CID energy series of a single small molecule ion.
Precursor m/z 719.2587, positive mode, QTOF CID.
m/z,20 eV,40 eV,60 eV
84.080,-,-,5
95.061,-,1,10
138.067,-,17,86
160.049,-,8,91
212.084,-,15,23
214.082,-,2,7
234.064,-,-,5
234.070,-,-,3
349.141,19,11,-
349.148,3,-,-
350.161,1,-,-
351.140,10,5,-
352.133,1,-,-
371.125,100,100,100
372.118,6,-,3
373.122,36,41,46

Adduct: [2M+Na]+
Fragments: 212.084 C11H15ClNO+, 160.049 C6H7N3NaO+
Formula: C17H21ClN4O2
Smiles: N(Cc1nccn1C)C(=O)N1CCC(Oc2ccccc2Cl)CC1
